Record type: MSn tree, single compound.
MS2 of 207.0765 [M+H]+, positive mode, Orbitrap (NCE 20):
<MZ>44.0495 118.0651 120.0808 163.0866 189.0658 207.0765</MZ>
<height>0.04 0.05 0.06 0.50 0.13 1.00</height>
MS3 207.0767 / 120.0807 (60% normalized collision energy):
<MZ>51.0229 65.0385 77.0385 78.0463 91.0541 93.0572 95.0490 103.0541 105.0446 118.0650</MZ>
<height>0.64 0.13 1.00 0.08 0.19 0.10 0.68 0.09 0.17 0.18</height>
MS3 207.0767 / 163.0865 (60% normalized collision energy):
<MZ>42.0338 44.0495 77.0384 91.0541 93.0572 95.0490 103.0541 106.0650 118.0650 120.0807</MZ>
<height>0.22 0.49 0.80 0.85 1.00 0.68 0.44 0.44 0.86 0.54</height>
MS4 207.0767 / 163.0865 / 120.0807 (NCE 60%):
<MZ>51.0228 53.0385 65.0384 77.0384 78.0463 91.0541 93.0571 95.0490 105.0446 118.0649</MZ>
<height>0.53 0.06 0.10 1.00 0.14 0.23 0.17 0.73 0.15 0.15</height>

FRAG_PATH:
C10H11N2O3+, minus C2HNO3 gives C8H10N+
C10H11N2O3+, minus CO2 gives C9H11N2O+, minus CHNO gives C8H10N+
- Neutral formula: C10H10N2O3
- Structure, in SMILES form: O=C(O)c1ccc(N2CCNC2=O)cc1
